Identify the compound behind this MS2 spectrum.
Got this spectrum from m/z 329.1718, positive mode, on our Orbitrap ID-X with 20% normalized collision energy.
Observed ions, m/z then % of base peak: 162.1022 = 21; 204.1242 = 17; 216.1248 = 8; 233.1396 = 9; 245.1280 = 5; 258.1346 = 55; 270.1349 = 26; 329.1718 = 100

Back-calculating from [M+H]+, 329.1718 - 1.0073 yields a neutral mass of 328.1645 Da.
5 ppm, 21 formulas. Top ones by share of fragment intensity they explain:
C16H28N2OS2 +0.7 ppm, 63%
C16H20N6O2 -0.8 ppm, 100%
C8H22ClFN10O -1.6 ppm, 94%
C11H21ClN10 +1.8 ppm, 94%
C11H20F4N6O +3.2 ppm, 61%
With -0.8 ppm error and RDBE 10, C16H20N6O2 fits the fragments better than the alternatives.
Assign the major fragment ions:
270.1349 C14H16N5O+, loss of C2H5NO
258.1346 C13H16N5O+, loss of C3H5NO
233.1396 C12H17N4O+, loss of C4H4N2O
204.1242 C10H14N5+, loss of C6H7NO2
162.1022 C9H12N3+, loss of C7H9N3O2
Candidate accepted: C1C(C(=O)Nc2cc(C(C)C)nn2-c2ncccn2)CN1C(C)=O, C16H20N6O2.
